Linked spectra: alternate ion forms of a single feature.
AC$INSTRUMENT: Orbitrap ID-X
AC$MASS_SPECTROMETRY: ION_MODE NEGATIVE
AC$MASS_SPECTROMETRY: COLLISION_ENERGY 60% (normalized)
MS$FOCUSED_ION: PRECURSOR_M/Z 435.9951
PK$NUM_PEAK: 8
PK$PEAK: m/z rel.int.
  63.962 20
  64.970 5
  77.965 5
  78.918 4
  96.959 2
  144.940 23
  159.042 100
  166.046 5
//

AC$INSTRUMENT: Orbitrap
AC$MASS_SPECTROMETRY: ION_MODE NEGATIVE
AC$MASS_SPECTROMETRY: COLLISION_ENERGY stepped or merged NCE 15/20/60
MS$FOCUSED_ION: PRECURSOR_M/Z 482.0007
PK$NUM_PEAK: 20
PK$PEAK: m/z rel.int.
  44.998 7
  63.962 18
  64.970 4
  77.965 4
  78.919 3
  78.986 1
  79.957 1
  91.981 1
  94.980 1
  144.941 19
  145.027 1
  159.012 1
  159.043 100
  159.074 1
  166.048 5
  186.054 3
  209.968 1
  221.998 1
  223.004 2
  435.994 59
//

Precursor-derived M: 437.0024 from 435.9951 as [M-H]-, 437.0025 from 482.0007 as [M+HCOO]-.
Formula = C15H15BrF3N3O2S
Fragments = from the [M+HCOO]- precursor, 435.994 C15H14BrF3N3O2S-, 159.043 C8H6F3-, 144.941 C3H2BrN2-, 64.970 HO2S-, 63.962 O2S-
Smiles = Brc1cnn(CC2CN(S(=O)(=O)Cc3ccc(C(F)(F)F)cc3)C2)c1
